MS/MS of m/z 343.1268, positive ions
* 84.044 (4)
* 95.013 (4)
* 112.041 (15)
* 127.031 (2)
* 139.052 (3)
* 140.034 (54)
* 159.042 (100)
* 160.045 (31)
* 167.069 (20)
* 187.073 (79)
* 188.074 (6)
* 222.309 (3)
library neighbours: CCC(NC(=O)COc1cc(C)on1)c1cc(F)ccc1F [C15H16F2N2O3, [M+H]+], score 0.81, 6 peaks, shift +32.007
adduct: [M+H]+
neutral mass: 342.1191
formula: C16H17F3N2O3
precursor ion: C16H18F3N2O3+
name: 2-(2,5-dioxopyrrolidin-3-yl)-N-{2-[3-(trifluoromethyl)phenyl]propan-2-yl}acetamide
smiles: CC(C)(NC(=O)CC1CC(=O)NC1=O)c1cccc(C(F)(F)F)c1
instrument: Bruker timsTOF Pro 2
collision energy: 40 eV
ccs: 243.6
